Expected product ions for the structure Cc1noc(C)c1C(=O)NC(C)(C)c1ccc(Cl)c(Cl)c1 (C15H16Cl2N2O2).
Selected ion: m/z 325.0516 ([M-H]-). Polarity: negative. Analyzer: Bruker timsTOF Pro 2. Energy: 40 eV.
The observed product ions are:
MAJOR:
96.0459 [C5H6NO-] 138.0439 [C6H6N2O2-] 295.0058 [C13H9Cl2N2O2-]
MODERATE:
81.0223 82.0300 [C4H4NO-] 123.0198 [C5H3N2O2-] 139.0514 [C6H7N2O2-] 144.9613 [C6H3Cl2-] 212.9754 227.9991 [C10H8Cl2NO-] 252.9948
MINOR:
69.0350 [C4H5O-] 94.0296 [C5H4NO-] 176.9980 179.0818 [C9H11N2O2-] 281.9981
Ion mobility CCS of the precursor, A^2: 174.9
